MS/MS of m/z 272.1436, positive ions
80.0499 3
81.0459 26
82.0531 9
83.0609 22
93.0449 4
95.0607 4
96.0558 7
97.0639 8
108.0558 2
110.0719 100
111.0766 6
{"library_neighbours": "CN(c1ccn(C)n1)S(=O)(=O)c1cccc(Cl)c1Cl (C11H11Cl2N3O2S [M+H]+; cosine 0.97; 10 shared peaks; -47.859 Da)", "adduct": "[M+H]+", "candidate_formulas": "C12H21N3O2S (+3.2 ppm), C9H20ClF2N5 (-4.4 ppm), C7H22ClN7S (+6.4 ppm), C14H19F2NO2 (-7.6 ppm), C13H22NO3P (+9.6 ppm); 16 CHNOPSFCl formulas within 10 ppm", "formula": "C12H21N3O2S", "smiles": "CN(c1ccn(C)n1)S(=O)(=O)CCC1CCCC1", "instrument": "Bruker timsTOF Pro 2", "collision_energy": "60 eV", "ccs": "164.2"}
